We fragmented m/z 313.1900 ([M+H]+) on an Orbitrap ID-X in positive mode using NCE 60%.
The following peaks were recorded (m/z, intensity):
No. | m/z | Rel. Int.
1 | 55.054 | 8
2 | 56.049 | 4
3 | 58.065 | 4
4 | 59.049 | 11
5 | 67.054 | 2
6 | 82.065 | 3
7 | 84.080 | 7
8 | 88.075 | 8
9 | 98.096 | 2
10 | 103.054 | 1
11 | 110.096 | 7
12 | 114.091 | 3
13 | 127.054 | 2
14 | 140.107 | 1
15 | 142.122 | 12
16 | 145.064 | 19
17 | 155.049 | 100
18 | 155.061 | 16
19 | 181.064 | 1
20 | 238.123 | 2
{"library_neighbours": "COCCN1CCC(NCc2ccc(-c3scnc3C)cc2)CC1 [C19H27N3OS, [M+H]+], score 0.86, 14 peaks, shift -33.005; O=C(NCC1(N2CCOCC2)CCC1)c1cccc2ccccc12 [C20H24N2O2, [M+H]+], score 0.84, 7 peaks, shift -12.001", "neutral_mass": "312.1838", "formula": "C19H24N2O2", "smiles": "c1cc(C(=O)NC2CCN(CCOC)CC2)cc2ccccc12"}
